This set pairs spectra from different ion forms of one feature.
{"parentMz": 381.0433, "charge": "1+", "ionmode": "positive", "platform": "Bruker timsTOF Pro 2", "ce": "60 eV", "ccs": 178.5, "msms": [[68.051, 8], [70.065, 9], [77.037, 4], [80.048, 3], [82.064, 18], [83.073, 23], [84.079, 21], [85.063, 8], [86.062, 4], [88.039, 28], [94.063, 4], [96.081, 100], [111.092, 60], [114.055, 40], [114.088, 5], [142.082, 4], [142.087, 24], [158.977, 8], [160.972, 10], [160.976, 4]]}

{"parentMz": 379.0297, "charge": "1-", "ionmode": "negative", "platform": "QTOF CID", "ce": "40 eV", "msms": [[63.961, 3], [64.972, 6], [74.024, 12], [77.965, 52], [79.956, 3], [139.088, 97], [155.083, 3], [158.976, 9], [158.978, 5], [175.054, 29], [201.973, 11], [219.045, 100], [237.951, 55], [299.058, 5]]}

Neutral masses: 380.0360 from 381.0433 as [M+H]+, 380.0370 from 379.0297 as [M-H]-.
What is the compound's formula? C14H18Cl2N2O4S
Assign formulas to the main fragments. from the [M+H]+ precursor, 142.087 C7H12NO2+; 114.055 C5H8NO2+; 111.092 C6H11N2+; 96.081 C6H10N+; 88.039 C3H6NO2+
Structure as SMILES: Cc1ccc(Cl)c(S(=O)(=O)NC2CCN(CC(=O)O)CC2)c1Cl
